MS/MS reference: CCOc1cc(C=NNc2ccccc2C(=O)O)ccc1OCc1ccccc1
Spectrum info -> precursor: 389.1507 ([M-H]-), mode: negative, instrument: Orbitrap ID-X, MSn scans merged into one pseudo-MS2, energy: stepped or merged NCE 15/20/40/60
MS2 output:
91.0424 0.06 (C6H5N-) | 105.0216 0.23 | 133.0163 1.00 | 134.0241 0.63 (C7H4NO2-) | 135.0321 0.11 (C7H5NO2-) | 142.0655 0.19 | 148.0272 0.06 | 162.0553 0.30 (C9H8NO2-) | 170.0602 0.16 | 224.0581 0.07 (C13H8N2O2-) | 225.0657 0.19 (C13H9N2O2-) | 298.0945 0.95 (C16H14N2O4-)
